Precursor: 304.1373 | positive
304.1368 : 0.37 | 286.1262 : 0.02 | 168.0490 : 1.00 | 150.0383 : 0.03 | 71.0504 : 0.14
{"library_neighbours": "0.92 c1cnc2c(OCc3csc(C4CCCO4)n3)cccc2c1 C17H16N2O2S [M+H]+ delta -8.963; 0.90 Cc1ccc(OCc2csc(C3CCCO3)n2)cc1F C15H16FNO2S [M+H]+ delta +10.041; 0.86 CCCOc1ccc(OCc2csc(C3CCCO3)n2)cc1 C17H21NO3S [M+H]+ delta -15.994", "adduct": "[M+H]+", "candidate_formulas": "C8H23FN5O2PS (+2.0 ppm), C17H21NO2S (+2.4 ppm), C7H19F2N7O2S (+3.7 ppm), C10H24ClFN3O2P (+7.1 ppm); 32 CHNOPSFCl formulas within 10 ppm", "formula": "C17H21NO2S", "smiles": "Cc1cc(C)c(C)c(OCc2csc(C3CCCO3)n2)c1", "instrument": "Bruker timsTOF Pro 2", "collision_energy": "20/40/60 eV combined", "ccs": "171.1"}
